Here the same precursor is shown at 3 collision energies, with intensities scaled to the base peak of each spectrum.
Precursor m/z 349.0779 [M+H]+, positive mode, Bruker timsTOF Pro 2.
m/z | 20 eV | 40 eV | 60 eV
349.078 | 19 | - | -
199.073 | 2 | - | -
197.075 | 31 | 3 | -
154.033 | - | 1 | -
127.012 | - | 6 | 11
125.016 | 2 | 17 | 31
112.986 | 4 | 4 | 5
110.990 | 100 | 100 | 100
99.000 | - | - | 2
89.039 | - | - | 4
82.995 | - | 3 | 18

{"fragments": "197.075 C9H13N2OS+, 125.016 C7H6Cl+, 110.990 C5H3OS+, 82.995 C4H3S+", "formula": "C17H17ClN2O2S", "smiles": "O=C(Cc1ccc(Cl)cc1)N1CCN(C(=O)c2ccsc2)CC1"}
